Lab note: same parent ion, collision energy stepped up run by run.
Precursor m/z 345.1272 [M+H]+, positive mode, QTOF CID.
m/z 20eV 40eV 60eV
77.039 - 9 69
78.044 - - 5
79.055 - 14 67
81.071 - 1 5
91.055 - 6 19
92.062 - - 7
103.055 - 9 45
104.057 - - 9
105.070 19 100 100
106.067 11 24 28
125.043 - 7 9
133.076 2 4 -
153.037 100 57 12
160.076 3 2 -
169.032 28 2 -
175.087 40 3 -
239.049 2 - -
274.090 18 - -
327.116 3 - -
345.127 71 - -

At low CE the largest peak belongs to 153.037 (C8H9OS+); by high CE, 105.070 (C8H9+) is largest.
formula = C18H20N2O3S
smiles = Cc1ccc(S(=O)(=O)NC2CCN(c3ccccc3)C2=O)cc1C
